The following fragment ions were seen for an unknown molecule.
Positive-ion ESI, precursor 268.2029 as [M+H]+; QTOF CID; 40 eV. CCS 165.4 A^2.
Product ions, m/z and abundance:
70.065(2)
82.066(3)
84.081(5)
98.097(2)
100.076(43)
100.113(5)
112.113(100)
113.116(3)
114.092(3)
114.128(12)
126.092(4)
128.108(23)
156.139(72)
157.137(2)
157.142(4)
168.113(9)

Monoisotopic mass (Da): 267.1947
Write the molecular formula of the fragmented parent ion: C14H26N3O2+
Label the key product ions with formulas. 156.139 C9H18NO+; 112.113 C7H14N+; 100.076 C5H10NO+
Write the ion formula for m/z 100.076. C5H10NO+
Determine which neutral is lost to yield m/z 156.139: C5H8N2O
Proposed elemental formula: C14H25N3O2
Rings/DBs: 4
Groups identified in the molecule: tertiary amine
Compound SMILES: CCCc1nc(CN2CCCOC(C(C)C)C2)no1
